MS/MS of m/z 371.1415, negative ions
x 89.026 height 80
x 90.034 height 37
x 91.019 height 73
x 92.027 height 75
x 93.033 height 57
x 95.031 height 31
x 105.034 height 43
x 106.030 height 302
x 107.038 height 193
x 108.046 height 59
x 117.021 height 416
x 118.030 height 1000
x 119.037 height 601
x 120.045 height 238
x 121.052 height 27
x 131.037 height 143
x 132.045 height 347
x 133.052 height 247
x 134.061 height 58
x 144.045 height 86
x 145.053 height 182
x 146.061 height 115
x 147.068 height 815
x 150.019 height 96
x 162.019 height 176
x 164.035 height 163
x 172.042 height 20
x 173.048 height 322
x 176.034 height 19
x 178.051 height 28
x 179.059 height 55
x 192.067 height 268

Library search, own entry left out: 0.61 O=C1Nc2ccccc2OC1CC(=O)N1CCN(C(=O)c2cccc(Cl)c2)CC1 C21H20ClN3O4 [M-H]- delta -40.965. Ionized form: [M-H]-. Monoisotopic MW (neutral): 372.1485. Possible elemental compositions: C20H21FN2O4 (+0.6 ppm), C13H18F2N8O3 (+4.8 ppm), C13H26FN2O7P (+7.0 ppm), C18H29ClN2S2 (+7.3 ppm), C10H25N6O7P (-9.3 ppm); 96 CHNOPSFCl formulas within 10 ppm. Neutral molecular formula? C20H21FN2O4. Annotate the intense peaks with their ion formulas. 192.067 C10H10NO3-; 173.048 C10H7NO2-; 146.061 C9H8NO-; 145.053 C9H7NO-; 132.045 C8H6NO-. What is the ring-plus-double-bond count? 11. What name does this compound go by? ethyl 4-({[(4-fluorophenyl)methyl]carbamoyl}methyl)-3,4-dihydro-2H-1,4-benzoxazine-6-carboxylate. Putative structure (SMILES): CCOC(=O)c1ccc2c(c1)N(CC(=O)NCc1ccc(F)cc1)CCO2. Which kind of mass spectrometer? Bruker timsTOF Pro 2. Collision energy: 60 eV. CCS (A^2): 191.8.
